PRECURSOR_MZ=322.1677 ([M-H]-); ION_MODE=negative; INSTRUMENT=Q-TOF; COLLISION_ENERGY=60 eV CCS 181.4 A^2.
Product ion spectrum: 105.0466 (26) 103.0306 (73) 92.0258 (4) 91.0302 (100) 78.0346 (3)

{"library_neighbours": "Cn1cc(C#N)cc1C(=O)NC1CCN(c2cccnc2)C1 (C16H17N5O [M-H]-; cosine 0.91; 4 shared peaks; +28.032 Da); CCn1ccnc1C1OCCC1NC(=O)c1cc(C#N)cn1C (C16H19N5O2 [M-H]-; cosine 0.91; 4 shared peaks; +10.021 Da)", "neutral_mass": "323.1746", "candidate_formulas": "C18H21N5O (+1.1 ppm), C15H22FN5O2 (-2.4 ppm), C10H25N7O3S (+3.1 ppm), C17H26ClN3O (-4.5 ppm), C11H26N5O4P (+8.5 ppm); 22 CHNOPSFCl formulas within 10 ppm", "formula": "C18H21N5O", "groups": "amide; tertiary amine; nitrile; pyridine; pyrrolidine", "smiles": "c1(C#N)cc(C(=O)NCC2CCN(C)C2c2cccnc2)n(C)c1"}
